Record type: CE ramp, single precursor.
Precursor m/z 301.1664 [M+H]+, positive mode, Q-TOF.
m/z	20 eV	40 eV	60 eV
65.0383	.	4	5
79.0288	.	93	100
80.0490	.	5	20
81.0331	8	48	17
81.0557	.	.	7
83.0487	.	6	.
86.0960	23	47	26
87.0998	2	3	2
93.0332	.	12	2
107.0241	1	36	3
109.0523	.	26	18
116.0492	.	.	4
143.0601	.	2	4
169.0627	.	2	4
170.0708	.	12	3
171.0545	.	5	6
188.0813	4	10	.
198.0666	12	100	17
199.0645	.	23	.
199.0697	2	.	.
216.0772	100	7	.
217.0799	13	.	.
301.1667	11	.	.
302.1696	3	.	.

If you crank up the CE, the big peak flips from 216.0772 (C11H10N3O2+) to 79.0288 (C4H3N2+).
- Major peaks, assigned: 216.0772 C11H10N3O2+, 198.0666 C11H8N3O+, 188.0813 C10H10N3O+, 170.0708 C10H8N3+, 107.0241 C5H3N2O+, 93.0332 C6H5O+, 86.0960 C5H12N+, 81.0331 C5H5O+
- what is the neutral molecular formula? C16H20N4O2
- Name: N-[2-(furan-2-yl)-2-(piperidin-1-yl)ethyl]pyrazine-2-carboxamide
- What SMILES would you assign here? c1(C(=O)NCC(c2ccco2)N2CCCCC2)cnccn1
